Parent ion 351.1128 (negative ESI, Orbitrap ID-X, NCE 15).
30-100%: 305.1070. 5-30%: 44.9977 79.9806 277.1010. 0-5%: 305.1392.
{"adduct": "[M+HCOO]-", "neutral_mass": "306.1150", "formula": "C14H18N4O2S", "fragments": "305.1070 C14H17N4O2S-, 79.9806 H2NO2S-", "neutral_losses": "CH2O2 (formic acid from the adduct) to 305.1070", "smiles": "c1(-n2cc(CCS(N)(=O)=O)nn2)cccc2c1CCCC2"}
